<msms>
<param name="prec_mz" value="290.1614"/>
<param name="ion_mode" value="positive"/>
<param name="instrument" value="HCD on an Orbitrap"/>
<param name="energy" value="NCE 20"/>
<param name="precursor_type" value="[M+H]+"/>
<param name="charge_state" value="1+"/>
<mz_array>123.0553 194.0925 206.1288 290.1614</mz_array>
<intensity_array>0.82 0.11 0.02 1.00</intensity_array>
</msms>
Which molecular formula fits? C14H19N5O2. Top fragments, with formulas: 194.0925 C9H12N3O2+, 123.0553 C6H7N2O+. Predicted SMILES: Cc1cc(C(=O)N2CCC(c3nc(C)no3)CC2)n(C)n1.
